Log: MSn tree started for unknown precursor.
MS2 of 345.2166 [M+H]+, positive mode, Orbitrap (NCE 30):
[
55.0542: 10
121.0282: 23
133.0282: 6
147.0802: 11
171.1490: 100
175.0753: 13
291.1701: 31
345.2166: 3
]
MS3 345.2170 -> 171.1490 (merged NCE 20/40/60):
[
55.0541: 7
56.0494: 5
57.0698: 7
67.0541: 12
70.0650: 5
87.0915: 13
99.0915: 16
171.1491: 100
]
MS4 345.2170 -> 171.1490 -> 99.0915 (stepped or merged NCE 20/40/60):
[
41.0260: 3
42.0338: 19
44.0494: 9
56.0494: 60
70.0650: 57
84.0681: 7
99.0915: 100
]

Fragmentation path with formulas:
C20H29N2O3+ -(C11H10O2)-> C9H19N2O+ -(C4H8O)-> C5H11N2+
Which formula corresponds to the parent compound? C20H28N2O3
Proposed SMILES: O=C(c1ccccc1OCC1CC1)N1CCN(C2CCOCC2)CC1
